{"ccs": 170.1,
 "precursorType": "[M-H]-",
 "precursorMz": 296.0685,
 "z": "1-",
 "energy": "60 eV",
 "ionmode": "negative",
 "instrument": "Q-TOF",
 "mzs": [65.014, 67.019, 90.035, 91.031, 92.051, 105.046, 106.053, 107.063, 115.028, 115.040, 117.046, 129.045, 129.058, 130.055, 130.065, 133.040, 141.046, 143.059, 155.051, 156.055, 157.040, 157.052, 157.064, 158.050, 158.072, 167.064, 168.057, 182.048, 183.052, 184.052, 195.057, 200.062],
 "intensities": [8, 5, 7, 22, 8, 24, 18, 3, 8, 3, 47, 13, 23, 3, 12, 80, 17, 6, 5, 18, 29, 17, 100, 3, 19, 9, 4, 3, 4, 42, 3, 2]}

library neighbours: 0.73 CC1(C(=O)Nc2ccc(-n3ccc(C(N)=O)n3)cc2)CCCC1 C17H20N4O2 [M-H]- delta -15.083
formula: C15H11N3O4
fragments: 184.052 C10H6N3O-; 168.057 C10H6N3-; 141.046 C9H5N2-; 92.051 C6H6N-; 90.035 C6H4N-; 67.019 C4H3O-; 65.014 C3HN2-
groups: carboxylic acid; amide; benzene ring; furan; pyrazole
smiles: O=C(Nc1ccc(-n2ccc(C(=O)O)n2)cc1)c1ccoc1
name: 1-[4-(furan-3-amido)phenyl]-1H-pyrazole-3-carboxylic acid
